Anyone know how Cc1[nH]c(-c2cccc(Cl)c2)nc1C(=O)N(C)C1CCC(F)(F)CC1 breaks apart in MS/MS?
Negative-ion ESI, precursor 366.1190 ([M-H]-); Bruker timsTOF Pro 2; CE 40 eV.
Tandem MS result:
190.0301 49
191.0386 423 C10H8ClN2-
211.0755 38 C12H9N3O-
218.0247 21 C11H7ClN2O-
248.0605 999 C12H11ClN3O-
274.0756 113 C14H13ClN3O-
346.1148 366 C18H18ClFN3O-
366.1202 822 C18H19ClF2N3O-
